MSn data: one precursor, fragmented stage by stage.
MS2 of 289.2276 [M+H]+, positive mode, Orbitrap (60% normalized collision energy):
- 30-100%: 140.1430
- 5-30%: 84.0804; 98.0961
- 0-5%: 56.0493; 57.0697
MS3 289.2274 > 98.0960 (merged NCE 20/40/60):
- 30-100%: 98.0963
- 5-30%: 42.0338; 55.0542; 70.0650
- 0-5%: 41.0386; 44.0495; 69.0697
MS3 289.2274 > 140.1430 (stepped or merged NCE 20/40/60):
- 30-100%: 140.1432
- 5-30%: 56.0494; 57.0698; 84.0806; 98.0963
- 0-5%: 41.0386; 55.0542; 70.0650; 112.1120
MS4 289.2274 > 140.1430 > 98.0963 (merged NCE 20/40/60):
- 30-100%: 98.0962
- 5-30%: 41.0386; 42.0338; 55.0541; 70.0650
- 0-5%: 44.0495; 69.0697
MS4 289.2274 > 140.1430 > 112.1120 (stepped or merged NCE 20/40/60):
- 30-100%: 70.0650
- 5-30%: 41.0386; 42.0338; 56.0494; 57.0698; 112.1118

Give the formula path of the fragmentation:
C18H29N2O+ -(C12H17NO)-> C6H12N+
C18H29N2O+ -(C9H11NO)-> C9H18N+ -(C3H6)-> C6H12N+
C18H29N2O+ -(C9H11NO)-> C9H18N+ -(C2H4)-> C7H14N+
formula	C18H28N2O
name	Levobupivacaine
smiles	CCCCN1CCCCC1C(=O)Nc1c(C)cccc1C
